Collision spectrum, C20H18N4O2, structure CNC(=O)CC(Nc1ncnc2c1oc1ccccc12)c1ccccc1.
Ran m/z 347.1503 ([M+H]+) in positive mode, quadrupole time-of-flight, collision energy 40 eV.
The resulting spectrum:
186.0671 [100] (C10H8N3O+)
274.0984 [22] (C17H12N3O+)
105.0705 [20] (C8H9+)
212.0464 [5]
159.0560 [4] (C9H7N2O+)
120.0810 [4] (C8H10N+)
132.0446 [3]
